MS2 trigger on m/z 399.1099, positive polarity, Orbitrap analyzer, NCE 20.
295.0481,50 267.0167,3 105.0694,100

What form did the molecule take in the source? [M+H]+. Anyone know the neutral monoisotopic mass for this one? 398.1033. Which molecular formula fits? C21H19ClN2O4. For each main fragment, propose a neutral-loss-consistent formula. 295.0481 C13H12ClN2O4+, 105.0694 C8H9+. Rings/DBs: 13. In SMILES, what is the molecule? CCOC(=O)c1nn(-c2ccccc2Cl)c(=O)cc1OCc1ccc(C)cc1.
